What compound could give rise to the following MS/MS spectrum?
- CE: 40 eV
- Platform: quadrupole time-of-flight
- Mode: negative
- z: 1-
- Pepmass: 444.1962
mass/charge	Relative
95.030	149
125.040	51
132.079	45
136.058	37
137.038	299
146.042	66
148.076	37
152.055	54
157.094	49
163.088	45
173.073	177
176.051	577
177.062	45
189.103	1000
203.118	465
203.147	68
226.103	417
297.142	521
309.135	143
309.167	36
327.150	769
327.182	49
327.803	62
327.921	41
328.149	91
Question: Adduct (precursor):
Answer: [M+HCOO]-
Question: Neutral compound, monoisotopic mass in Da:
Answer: 399.1958
Question: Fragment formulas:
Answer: 297.142 C18H18FN2O-, 203.118 C12H15N2O-, 189.103 C11H13N2O-
Question: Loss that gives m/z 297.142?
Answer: C5H9NO4
Question: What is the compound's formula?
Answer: C22H26FN3O3
Question: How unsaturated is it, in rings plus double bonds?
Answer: 11
Question: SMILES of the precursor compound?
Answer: NC(=O)CCN(Cc1ccccc1)C(=O)CN1CCOC(c2ccc(F)cc2)C1
